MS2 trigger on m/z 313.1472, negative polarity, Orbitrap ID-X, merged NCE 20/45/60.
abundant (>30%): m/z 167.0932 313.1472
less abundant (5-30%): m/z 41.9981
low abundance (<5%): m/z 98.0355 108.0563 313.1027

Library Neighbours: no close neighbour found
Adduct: [M-H]-
Neutral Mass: 314.1554
Candidate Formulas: C14H28F2OS2 (-1.6 ppm), C14H20F2N4O2 (-3.0 ppm), C20H18N4 (+4.2 ppm); 16 CHNOPSFCl formulas within 5 ppm
Formula: C14H20F2N4O2
Fragments: 167.0932 C7H11N4O-; 108.0563 C5H6N3-; 41.9981 CNO-
Diagnostic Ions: 41.9981 = cyanate
Rdbe: 6
Smiles: O=C(C1CCC(F)(F)CC1)N1CCCC(c2nc(=O)[nH][nH]2)C1
